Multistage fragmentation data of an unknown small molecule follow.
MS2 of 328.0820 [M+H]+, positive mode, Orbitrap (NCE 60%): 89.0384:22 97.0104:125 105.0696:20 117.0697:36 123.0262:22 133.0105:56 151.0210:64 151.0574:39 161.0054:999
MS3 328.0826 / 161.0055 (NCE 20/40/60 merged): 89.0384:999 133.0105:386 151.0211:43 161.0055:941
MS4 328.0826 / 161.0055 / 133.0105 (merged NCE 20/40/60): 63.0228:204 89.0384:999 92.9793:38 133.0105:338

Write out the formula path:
C18H18NOS2+, minus C9H13NS gives C9H5OS+, minus CO gives C8H5S+
Q: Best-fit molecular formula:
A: C18H17NOS2
Q: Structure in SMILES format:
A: O=C(c1cc2ccccc2s1)N1CCC(c2ccsc2)CC1
